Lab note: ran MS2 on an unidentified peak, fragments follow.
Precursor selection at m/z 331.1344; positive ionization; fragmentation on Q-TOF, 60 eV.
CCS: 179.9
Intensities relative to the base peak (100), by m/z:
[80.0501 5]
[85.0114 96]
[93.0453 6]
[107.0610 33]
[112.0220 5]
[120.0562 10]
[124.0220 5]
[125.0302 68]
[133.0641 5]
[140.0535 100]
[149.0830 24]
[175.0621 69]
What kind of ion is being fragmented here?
[M+H]+
Elemental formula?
C15H18N6OS
Connectivity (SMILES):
CCc1nc(CCNC(=O)c2nc3nc(C)cc(C)n3n2)cs1
